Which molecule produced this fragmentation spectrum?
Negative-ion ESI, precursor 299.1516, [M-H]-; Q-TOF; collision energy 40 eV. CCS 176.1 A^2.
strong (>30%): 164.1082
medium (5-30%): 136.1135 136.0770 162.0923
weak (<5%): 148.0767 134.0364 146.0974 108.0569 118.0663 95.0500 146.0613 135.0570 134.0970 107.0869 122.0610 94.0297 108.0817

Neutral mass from [M-H]-: 299.1516 + 1.0073 = 300.1589 Da.
Of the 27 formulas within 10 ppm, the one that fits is C16H20N4O2 (+0.8 ppm, RDBE 9).
Explained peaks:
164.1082 C10H14NO-, loss of C6H5N3O
162.0923 C10H12NO-, loss of C6H7N3O
148.0767 C9H10NO-, loss of C7H9N3O
146.0974 C10H12N-, loss of C6H7N3O2
136.1135 C9H14N-, loss of C7H5N3O2
136.0770 C8H10NO-, loss of C8H9N3O
134.0364 C6H4N3O-, loss of C10H15NO
Structure: Cc1nnccc1NC(=O)N1CCC(C)CC1c1ccco1 (C16H20N4O2).
